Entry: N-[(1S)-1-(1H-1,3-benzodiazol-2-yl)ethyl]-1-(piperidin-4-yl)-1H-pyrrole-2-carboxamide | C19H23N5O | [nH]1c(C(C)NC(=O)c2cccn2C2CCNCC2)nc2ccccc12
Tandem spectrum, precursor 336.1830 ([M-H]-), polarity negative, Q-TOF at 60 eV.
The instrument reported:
[
91.0293=4.7 C5H3N2-
109.0401=10.0 C5H5N2O-
117.0460=29.9 C7H5N2-
143.0618=100.0 C9H7N2-
]
CCS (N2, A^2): 186.0
